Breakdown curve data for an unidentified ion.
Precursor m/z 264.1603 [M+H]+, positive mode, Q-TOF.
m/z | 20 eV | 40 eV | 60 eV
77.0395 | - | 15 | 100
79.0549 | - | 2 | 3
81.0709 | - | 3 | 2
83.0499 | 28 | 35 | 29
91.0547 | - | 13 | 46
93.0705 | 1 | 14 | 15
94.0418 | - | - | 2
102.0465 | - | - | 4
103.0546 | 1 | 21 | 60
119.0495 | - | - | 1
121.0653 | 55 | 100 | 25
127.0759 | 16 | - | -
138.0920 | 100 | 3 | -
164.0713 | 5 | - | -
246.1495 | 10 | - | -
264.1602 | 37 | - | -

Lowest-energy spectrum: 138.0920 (C8H12NO+) on top. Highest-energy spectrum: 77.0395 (C6H5+) on top.
fragments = 246.1495 C15H20NO2+, 138.0920 C8H12NO+, 127.0759 C7H11O2+, 121.0653 C8H9O+, 103.0546 C8H7+, 93.0705 C7H9+, 91.0547 C7H7+, 83.0499 C5H7O+
formula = C15H21NO3
smiles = O1CCC(CC(=O)NCCc2cccc(O)c2)CC1
